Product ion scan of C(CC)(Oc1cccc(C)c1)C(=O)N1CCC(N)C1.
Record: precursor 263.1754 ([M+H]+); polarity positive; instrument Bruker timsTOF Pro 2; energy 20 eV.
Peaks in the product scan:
strong (>30%): 113.0711 149.0966 263.1759
medium (5-30%): 87.0920 127.1234 141.1029 155.1187 156.1261
